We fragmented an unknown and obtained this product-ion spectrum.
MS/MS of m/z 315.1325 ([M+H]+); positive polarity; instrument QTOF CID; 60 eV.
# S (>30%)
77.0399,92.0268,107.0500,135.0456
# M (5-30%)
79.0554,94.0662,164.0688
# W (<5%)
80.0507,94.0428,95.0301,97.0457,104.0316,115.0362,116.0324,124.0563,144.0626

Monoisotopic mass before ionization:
314.1242
What's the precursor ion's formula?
C15H18F3N2O2+
Give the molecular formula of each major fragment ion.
164.0688 C7H9F3N+, 135.0456 C8H7O2+
Peak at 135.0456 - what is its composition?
C8H7O2+
Precursor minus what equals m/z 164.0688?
C8H9NO2
Peaks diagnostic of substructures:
135.0456 = methylenedioxybenzyl or methoxybenzoyl
Give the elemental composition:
C15H17F3N2O2
Double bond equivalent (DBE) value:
7
Functional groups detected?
amide, methoxy, secondary amine, benzene ring, piperidine, pyrrolidine, trifluoromethyl
Structure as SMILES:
COc1cccc(C(=O)NCC23CNCC2(C(F)(F)F)C3)c1
